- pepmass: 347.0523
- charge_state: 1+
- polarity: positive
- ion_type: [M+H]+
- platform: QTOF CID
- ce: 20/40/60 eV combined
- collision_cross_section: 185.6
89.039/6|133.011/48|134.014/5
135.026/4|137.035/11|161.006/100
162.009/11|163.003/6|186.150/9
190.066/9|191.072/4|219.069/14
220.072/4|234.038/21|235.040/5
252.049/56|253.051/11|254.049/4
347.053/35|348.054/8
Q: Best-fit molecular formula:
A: C16H14N2O3S2
Q: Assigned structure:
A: CNS(=O)(=O)c1cccc(NC(=O)c2ccc3sccc3c2)c1
